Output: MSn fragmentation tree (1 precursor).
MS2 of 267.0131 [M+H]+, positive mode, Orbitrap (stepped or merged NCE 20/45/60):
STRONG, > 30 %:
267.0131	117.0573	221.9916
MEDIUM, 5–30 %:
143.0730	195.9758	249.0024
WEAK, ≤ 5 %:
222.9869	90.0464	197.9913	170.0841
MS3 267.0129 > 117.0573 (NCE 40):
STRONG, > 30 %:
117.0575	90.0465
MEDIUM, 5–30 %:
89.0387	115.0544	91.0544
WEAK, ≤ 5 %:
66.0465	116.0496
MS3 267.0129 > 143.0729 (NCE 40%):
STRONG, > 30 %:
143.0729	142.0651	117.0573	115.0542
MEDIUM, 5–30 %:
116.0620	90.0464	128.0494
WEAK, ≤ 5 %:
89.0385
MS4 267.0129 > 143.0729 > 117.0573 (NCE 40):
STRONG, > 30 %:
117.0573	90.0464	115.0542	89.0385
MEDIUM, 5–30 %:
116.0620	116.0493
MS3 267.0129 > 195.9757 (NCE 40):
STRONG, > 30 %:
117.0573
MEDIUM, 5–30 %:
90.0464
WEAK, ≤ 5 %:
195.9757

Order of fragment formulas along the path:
C11H12BrN2O+ -(C3H5BrNO)-> C8H7N+
C11H12BrN2O+ -(CH3BrNO)-> C10H9N+ -(C2H2)-> C8H7N+
C11H12BrN2O+ -(C3H5NO)-> C8H7BrN+
Formula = C11H11BrN2O
Smiles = CC1=NC(C)C(=O)Nc2cc(Br)ccc21
